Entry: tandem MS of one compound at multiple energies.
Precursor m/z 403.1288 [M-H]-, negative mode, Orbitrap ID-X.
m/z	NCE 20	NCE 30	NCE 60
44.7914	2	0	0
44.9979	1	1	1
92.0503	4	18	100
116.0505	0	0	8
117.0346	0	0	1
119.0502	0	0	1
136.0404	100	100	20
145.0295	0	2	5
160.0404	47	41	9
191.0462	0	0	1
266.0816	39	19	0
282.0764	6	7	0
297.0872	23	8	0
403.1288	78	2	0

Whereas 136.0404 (C7H6NO2-) is the most intense fragment under gentle conditions, 92.0503 (C6H6N-) prevails under harsh ones.
- Proposed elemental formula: C23H20N2O5
- Which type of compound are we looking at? Amino acids, peptides, and analogues
- Name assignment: bentiromide
- Inferred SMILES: O=C(O)c1ccc(NC(=O)C(Cc2ccc(O)cc2)NC(=O)c2ccccc2)cc1
